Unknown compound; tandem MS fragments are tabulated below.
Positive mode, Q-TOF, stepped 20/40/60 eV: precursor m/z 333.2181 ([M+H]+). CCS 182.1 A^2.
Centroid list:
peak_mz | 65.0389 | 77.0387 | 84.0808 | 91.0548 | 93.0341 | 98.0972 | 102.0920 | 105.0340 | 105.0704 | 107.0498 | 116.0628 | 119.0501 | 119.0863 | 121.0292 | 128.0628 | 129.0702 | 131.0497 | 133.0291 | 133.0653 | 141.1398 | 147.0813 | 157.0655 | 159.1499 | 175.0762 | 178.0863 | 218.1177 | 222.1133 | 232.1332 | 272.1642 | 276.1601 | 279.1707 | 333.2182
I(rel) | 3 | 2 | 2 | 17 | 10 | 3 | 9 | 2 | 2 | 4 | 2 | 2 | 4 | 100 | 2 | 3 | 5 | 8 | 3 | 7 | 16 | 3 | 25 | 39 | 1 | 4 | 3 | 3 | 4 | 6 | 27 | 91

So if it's [M+H]+, the molecule itself is 333.2181 - 1.0073 = 332.2108 Da.
For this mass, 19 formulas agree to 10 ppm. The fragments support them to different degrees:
C12H28N8OS +0.4 ppm, 84%
C19H28N2O3 +2.5 ppm, 100%
C14H29ClN6O +5.1 ppm, 76%
C13H29N6O2P +5.6 ppm, 43%
C12H25FN8O2 +7.1 ppm, 43%
Note: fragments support C19H28N2O3 best. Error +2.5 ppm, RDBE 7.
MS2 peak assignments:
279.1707 C15H23N2O3+, loss of C4H6
175.0762 C11H11O2+, loss of C8H18N2O
159.1499 C8H19N2O+, loss of C11H10O2
147.0813 C10H11O+, loss of C9H18N2O2
121.0292 C7H5O2+, loss of C12H24N2O
93.0341 C6H5O+, loss of C13H24N2O2
91.0548 C7H7+, loss of C12H22N2O3
Fragmentation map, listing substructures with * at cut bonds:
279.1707 *Oc1ccccc1C(=O)N1CC(C)N(CCO)C(C)C1
175.0762 *C(=O)c1ccccc1OC1CCC1
159.1499 *N1CC(C)N(CCO)C(C)C1
147.0813 *c1ccccc1OC1CCC1
The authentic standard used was 2-[(2R,6S)-4-(2-cyclobutoxybenzoyl)-2,6-dimethylpiperazin-1-yl]ethan-1-ol, C19H28N2O3, SMILES CC1CN(C(=O)c2ccccc2OC2CCC2)CC(C)N1CCO.
